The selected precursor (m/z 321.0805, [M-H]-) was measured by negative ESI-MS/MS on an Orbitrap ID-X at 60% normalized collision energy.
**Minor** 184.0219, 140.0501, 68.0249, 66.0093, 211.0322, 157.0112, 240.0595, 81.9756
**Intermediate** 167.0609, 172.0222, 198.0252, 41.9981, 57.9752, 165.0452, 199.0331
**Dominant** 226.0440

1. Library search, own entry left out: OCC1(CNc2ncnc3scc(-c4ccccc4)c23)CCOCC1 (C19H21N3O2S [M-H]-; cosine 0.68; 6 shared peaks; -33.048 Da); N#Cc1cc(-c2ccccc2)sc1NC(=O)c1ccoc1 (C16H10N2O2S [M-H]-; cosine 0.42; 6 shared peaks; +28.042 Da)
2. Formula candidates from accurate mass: C16H18O5S (+0.9 ppm), C16H16ClFN2O2 (-2.0 ppm), C8H18Cl2F2N6O (-2.9 ppm), C17H14N4OS (-3.3 ppm), C18H20Cl2O (-4.2 ppm); 37 CHNOPSFCl formulas within 5 ppm
3. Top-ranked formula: C17H14N4OS
4. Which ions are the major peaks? 226.0440 C12H8N3S-
5. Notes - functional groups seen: benzene ring; thiophene; pyrimidine
6. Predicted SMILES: Cc1ocnc1CNc1ncnc2sc(-c3ccccc3)cc12
